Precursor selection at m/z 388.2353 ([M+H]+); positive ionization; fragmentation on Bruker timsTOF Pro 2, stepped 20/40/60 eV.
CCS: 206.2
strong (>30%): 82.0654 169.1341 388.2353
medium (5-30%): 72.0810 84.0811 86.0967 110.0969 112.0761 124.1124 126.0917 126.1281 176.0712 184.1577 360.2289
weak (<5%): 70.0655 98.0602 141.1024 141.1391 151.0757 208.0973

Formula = C20H29N5O3
Smiles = COc1ccc(-c2cn(CC(=O)NC3CCN(C(C)C)CC3)nn2)cc1OC
